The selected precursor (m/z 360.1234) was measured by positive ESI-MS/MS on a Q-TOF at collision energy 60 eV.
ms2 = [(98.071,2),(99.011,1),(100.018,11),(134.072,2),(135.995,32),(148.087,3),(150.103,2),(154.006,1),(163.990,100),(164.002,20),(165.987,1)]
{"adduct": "[M+H]+", "neutral_mass": "359.1149", "precursor_ion": "C17H19ClN5O2+", "fragments": "163.990 C8H3ClNO+, 135.995 C7H3ClN+, 100.018 C7H2N+", "formula": "C17H18ClN5O2", "rdbe": "11", "groups": "amide; alcohol; nitrile; benzene ring; piperidine; aryl chloride", "smiles": "Cn1cnnc1CC1(O)CCCN(C(=O)c2cc(C#N)ccc2Cl)C1"}
